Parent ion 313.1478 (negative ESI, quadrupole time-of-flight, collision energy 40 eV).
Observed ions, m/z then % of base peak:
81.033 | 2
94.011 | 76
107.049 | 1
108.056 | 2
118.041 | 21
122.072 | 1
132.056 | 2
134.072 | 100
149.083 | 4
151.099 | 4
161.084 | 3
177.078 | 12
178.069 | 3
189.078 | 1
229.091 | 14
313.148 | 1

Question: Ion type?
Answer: [M-H]-
Question: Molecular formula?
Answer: C14H20F2N4O2
Question: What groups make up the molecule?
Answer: amide; alcohol; piperidine
Question: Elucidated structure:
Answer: O=C(N1CCCCC1c1nc[nH]n1)C(F)(F)C1(O)CCCC1
